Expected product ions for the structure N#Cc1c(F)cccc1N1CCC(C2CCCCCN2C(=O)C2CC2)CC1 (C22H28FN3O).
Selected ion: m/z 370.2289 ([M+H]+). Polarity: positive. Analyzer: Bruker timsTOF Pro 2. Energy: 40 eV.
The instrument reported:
302.2034 999
149.0514 526
285.1766 280
98.0971 189
69.0342 126
154.1595 107
95.0861 106
81.0706 105
166.1595 101
137.1330 92
163.0672 90
Ion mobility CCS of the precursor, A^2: 186.0
